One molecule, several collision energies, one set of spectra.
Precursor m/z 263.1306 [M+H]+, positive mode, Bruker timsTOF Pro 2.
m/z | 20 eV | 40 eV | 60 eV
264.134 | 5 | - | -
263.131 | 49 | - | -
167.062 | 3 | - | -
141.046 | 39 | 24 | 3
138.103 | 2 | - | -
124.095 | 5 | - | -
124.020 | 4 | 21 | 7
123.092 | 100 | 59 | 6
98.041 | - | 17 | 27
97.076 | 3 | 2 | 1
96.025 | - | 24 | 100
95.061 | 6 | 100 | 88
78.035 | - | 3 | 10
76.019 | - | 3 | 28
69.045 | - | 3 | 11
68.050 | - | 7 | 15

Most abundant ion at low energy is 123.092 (C7H11N2+); at high energy it is 96.025 (C5H3FN+).
{"fragments": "141.046 C6H6FN2O+, 124.020 C6H3FNO+, 123.092 C7H11N2+, 98.041 C5H5FN+, 96.025 C5H3FN+, 95.061 C5H7N2+, 76.019 C5H2N+, 69.045 C3H5N2+", "formula": "C13H15FN4O", "smiles": "CCn1cc(C(C)NC(=O)c2cncc(F)c2)cn1"}
